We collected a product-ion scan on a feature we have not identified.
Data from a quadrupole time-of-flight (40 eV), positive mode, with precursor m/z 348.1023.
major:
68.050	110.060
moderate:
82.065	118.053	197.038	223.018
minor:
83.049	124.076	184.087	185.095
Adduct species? [M+H]+. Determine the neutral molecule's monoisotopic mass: 347.0940. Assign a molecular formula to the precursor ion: C16H18N3O4S+. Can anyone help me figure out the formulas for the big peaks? 223.018 C9H7N2O3S+, 197.038 C8H9N2O2S+, 124.076 C7H10NO+, 118.053 C7H6N2+, 110.060 C6H8NO+, 82.065 C5H8N+, 68.050 C4H6N+. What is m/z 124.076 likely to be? C7H10NO+. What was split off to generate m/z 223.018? C7H11NO. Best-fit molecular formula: C16H17N3O4S. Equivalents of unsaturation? 10. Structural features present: benzene ring. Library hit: 5-[2-(3,5-dimethyl-1,2-oxazol-4-yl)ethyl]-3-(4-methanesulfonylphenyl)-1,2,4-oxadiazole. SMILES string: Cc1noc(C)c1CCc1nc(-c2ccc(S(C)(=O)=O)cc2)no1.
